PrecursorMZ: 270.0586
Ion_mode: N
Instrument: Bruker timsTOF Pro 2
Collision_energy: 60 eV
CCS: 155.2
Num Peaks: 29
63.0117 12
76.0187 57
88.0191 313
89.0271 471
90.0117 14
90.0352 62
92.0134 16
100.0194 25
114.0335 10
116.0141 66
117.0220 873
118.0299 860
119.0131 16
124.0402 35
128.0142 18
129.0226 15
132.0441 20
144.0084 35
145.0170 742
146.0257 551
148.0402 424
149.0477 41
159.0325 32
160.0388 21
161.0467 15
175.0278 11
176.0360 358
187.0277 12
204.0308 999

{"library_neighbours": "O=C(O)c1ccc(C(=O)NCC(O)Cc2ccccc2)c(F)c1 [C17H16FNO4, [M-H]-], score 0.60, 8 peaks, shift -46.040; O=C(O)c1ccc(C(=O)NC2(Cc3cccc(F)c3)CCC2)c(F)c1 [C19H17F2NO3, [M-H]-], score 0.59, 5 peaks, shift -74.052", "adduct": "[M-H]-", "formula": "C12H11F2NO4", "groups": "ester; methoxy; benzene ring; indole", "smiles": "COC(=O)c1cc2c(OC(F)F)c(OC)ccc2[nH]1", "name": "methyl 4-(difluoromethoxy)-5-methoxy-1H-indole-2-carboxylate"}
